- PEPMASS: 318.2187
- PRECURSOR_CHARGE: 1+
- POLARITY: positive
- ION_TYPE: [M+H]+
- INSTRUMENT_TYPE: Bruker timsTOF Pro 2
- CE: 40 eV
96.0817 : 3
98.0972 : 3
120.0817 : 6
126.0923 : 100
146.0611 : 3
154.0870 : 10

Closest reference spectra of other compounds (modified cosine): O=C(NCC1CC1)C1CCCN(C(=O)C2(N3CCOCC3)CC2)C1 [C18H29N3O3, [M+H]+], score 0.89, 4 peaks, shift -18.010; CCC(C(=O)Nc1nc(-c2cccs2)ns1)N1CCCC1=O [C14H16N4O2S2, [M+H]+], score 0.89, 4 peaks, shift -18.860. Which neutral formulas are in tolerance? C17H32ClNO2 (-2.3 ppm), C18H27N3O2 (+3.5 ppm), C15H31N3O2S (-7.2 ppm); 13 CHNOPSFCl formulas within 10 ppm. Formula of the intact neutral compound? C18H27N3O2. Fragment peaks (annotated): 154.0870 C8H12NO2+, 126.0923 C7H12NO+, 120.0817 C8H10N+, 98.0972 C6H12N+, 96.0817 C6H10N+. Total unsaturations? 7. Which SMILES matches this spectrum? C1CN(C2(C(=O)Nc3ccc(CCN(C)C)cc3)CC2)CCO1. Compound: N-{4-[2-(dimethylamino)ethyl]phenyl}-1-(morpholin-4-yl)cyclopropane-1-carboxamide.
